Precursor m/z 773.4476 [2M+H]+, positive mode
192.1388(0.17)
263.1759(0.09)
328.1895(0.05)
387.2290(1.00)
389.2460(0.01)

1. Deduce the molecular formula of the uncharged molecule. C22H30N2O4
2. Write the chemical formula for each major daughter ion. 387.2290 C22H31N2O4+; 328.1895 C20H26NO3+; 263.1759 C15H23N2O2+; 192.1388 C12H18NO+
3. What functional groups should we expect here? amide; methoxy; benzene ring
4. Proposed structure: COc1ccc(OCCNC(=O)C23CC4CC(CC(NC(C)=O)(C4)C2)C3)cc1
5. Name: 3-acetamido-N-[2-(4-methoxyphenoxy)ethyl]adamantane-1-carboxamide
6. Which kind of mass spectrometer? Bruker timsTOF Pro 2
7. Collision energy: 40 eV
8. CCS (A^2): 279.1
